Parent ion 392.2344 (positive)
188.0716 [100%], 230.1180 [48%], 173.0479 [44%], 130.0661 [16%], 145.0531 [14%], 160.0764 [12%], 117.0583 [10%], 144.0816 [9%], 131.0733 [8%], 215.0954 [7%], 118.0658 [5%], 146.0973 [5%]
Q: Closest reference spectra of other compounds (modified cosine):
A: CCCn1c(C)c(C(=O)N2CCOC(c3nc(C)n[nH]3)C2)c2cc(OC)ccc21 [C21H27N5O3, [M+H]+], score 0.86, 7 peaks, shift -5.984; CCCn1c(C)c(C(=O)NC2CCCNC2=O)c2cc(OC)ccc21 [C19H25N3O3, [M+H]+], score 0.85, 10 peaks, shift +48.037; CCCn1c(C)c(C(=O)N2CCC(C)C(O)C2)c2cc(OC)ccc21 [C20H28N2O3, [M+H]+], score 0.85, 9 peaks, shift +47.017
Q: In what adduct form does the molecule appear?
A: [M+H]+
Q: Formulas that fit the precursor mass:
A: C18H35Cl2N5 (+0.4 ppm), C24H29N3O2 (+2.9 ppm), C21H33ClF3N (+4.5 ppm), C16H33N5O4S (+4.6 ppm), C17H26FN9O (+6.9 ppm); 45 CHNOPSFCl formulas within 10 ppm
Q: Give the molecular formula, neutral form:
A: C24H29N3O2
Q: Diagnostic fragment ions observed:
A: 130.0661 = indolylmethyl (quinolinium)
Q: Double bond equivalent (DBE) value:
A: 12
Q: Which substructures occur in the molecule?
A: amide; methoxy; benzene ring; pyridine; indole; piperidine
Q: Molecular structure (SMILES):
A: CCCn1c(C)c(C(=O)N2CCC(c3ccncc3)CC2)c2cc(OC)ccc21
Q: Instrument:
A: Bruker timsTOF Pro 2
Q: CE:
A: 60 eV
Q: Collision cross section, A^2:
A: 190.8
